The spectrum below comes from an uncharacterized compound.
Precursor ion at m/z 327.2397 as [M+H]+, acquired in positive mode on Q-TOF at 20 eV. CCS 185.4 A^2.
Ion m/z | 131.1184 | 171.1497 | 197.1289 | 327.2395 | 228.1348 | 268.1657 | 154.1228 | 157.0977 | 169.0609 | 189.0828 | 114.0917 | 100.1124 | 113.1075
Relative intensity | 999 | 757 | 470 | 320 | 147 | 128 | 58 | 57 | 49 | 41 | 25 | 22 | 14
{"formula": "C16H30N4O3", "smiles": "C(=O)(CCNC(=O)NCCC(=O)N1CCCCCC1)NC(C)C", "name": "3-({[3-(azepan-1-yl)-3-oxopropyl]carbamoyl}amino)-N-(propan-2-yl)propanamide"}
